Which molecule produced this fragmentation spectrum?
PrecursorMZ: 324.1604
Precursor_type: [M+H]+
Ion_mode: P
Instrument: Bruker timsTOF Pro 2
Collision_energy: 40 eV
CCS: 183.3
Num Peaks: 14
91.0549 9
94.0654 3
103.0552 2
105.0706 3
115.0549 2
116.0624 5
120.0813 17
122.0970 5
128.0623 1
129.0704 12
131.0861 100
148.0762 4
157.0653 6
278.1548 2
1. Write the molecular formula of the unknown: C20H21NO3
2. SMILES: CC(C(=O)O)c1cccc(NC(=O)Cc2ccc3c(c2)CCC3)c1
